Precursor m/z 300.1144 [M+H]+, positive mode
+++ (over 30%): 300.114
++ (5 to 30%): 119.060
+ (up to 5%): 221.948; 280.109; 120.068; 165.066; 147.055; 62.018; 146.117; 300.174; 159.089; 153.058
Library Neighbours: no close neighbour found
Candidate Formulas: C10H22ClN3O3S (+0.3 ppm), C16H14FN3O2 (+0.4 ppm), C17H18NO2P (-1.3 ppm), C11H15ClFN7 (+3.3 ppm), C19H13N3O (+4.2 ppm); 17 CHNOPSFCl formulas within 5 ppm
Formula: C16H14FN3O2
Fragments: 119.060 C7H7N2+
Smiles: C(=O)(c1ccnc(C2CC2)n1)N1CCOc2cccc(F)c21
Instrument: Orbitrap ID-X
Collision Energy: NCE 20%
